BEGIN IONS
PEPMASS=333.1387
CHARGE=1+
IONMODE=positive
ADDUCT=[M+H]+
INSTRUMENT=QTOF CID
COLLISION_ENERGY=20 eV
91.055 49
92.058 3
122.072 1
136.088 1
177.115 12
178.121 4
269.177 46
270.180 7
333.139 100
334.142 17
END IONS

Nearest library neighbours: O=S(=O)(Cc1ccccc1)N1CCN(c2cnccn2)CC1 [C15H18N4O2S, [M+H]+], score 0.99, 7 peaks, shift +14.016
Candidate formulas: C16H20N4O2S (+2.2 ppm), C21H17FN2O (-3.2 ppm), C9H20F3N6O2P (-7.0 ppm), C13H24N4O2S2 (-8.0 ppm), C10H25ClN4O4S (+8.8 ppm); 65 CHNOPSFCl formulas within 10 ppm
Formula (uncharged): C16H20N4O2S
Can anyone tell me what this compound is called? 2-(2-methyl-4-phenylmethanesulfonylpiperazin-1-yl)pyrazine
Please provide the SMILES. CC1CN(S(=O)(=O)Cc2ccccc2)CCN1c1cnccn1
